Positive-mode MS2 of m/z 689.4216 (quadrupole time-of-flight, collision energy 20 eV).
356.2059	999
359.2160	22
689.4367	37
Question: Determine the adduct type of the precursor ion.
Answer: [2M+Na]+
Question: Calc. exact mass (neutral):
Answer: 333.2165
Question: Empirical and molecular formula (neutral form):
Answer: C17H27N5O2
Question: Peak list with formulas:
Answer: 356.2059 C17H27N5NaO2+
Question: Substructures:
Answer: amide, lactam, tertiary amine, imidazole
Question: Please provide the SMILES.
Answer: CC(C)n1ccnc1CN1CCCN(C(=O)C2CCC(=O)N2)CC1
Question: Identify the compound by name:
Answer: 5-(4-{[1-(propan-2-yl)-1H-imidazol-2-yl]methyl}-1,4-diazepane-1-carbonyl)pyrrolidin-2-one
